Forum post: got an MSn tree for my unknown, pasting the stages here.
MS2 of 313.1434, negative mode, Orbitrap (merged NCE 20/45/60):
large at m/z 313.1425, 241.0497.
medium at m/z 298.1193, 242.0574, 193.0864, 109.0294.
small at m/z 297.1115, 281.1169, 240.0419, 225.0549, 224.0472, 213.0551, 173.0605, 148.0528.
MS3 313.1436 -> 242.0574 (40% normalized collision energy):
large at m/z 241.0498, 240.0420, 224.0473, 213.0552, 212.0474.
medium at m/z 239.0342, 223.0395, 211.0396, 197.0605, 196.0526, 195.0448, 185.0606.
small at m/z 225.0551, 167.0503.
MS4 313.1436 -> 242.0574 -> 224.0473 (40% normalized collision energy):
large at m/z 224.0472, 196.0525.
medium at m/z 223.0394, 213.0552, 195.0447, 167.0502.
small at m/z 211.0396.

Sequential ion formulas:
C19H21O4- -(C5H11)-> C14H10O4- -(H2O)-> C14H8O3-
1. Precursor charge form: [M-H]-
2. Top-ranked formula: C19H22O4
3. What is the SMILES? COc1cc2c(cc1O)C(c1ccc(O)c(O)c1)C(C)C(C)C2
4. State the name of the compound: (+)-(7'S,8S,8'S)-3',4,4'-trihydroxy-5-methoxy-2,7'-cyclolignan
5. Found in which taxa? Machilus robusta
